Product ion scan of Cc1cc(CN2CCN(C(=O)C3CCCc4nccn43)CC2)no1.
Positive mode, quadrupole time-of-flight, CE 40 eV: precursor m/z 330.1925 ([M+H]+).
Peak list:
98.061/8 = C5H8NO+ | 119.061/14 = C7H7N2+ | 121.077/100 = C7H9N2+ | 122.084/34 = C7H10N2+ | 133.077/19 = C8H9N2+ | 149.072/31 = C8H9N2O+ | 167.118/8 = C9H15N2O+ | 178.098/14 = C9H12N3O+ | 192.114/68 = C10H14N3O+ | 218.129/13 = C12H16N3O+ | 220.146/20 = C12H18N3O+ | 247.156/39 = C13H19N4O+
CCS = 181.9
